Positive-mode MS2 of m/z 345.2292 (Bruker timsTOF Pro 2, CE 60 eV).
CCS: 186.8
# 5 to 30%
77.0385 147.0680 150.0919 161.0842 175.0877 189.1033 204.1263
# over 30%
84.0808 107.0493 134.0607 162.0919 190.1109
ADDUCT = [M+H]+
NEUTRAL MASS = 344.2212
PRECURSOR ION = C19H29N4O2+
FORMULA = C19H28N4O2
SMILES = COc1cccc(N2CCN(C(C)c3nnc(CC(C)C)o3)CC2)c1
